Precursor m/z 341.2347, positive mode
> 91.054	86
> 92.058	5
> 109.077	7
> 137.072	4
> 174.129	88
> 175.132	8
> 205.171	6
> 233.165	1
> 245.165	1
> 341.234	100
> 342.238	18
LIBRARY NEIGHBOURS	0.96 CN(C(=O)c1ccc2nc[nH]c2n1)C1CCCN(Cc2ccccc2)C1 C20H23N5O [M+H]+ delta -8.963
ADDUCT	[M+H]+
NEUTRAL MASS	340.2263
CANDIDATE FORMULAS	C10H29FN10S (-2.1 ppm), C12H30ClFN8 (+2.4 ppm), C20H28N4O (+3.3 ppm), C14H33ClN4O3 (+9.7 ppm); 20 CHNOPSFCl formulas within 10 ppm
FORMULA	C20H28N4O
FRAGMENTS	174.129 C12H16N+, 109.077 C6H9N2+, 91.054 C7H7+
DIAGNOSTIC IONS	91.054 = benzyl/tropylium
SMILES	Cc1cc(C)n(CC(=O)N(C)C2CCCN(Cc3ccccc3)C2)n1
NAME	N-(1-benzylpiperidin-3-yl)-2-(3,5-dimethyl-1H-pyrazol-1-yl)-N-methylacetamide
INSTRUMENT	Bruker timsTOF Pro 2
COLLISION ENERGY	20/40/60 eV combined
CCS	181.8
